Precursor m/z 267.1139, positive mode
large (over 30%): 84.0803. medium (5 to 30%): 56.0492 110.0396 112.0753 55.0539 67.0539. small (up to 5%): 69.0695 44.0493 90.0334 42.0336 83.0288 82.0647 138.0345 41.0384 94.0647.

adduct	[M+H]+
candidate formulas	C13H15FN2O3 (-0.2 ppm), C14H19O3P (-2.1 ppm), C7H16FN6O2P (+3.7 ppm); 11 CHNOPSFCl formulas within 5 ppm
formula	C13H15FN2O3
precursor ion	C13H16FN2O3+
groups	carboxylic acid; urea; benzene ring; piperidine; aryl fluoride
smiles	O=C(O)C1CCCN(C(=O)Nc2ccccc2F)C1
instrument	Orbitrap ID-X
collision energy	NCE 60%
